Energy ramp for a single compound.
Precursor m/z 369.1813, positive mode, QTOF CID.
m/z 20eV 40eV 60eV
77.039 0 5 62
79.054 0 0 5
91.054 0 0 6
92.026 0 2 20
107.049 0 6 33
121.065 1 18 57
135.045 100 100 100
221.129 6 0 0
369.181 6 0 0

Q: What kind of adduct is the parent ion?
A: [M+H]+
Q: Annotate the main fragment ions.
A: 135.045 C8H7O2+; 121.065 C8H9O+; 107.049 C7H7O+; 92.026 C6H4O+; 77.039 C6H5+
Q: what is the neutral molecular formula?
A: C21H24N2O4
Q: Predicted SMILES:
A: COc1ccc(CC(=O)N2CCN(C(=O)c3ccc(OC)cc3)CC2)cc1
Q: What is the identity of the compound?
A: 1-[4-(4-methoxybenzoyl)piperazin-1-yl]-2-(4-methoxyphenyl)ethan-1-one
